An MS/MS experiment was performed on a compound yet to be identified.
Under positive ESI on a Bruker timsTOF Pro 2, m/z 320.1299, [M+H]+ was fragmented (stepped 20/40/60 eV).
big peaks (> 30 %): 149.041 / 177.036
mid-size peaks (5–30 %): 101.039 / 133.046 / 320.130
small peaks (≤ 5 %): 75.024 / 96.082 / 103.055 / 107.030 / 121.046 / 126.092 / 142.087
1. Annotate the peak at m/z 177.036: C10H6FO2+
2. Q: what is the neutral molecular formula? C17H18FNO4
3. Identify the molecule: 1-(6-fluoro-2H-chromene-3-carbonyl)-3-methylpiperidine-4-carboxylic acid
4. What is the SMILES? CC1CN(C(=O)C2=Cc3cc(F)ccc3OC2)CCC1C(=O)O
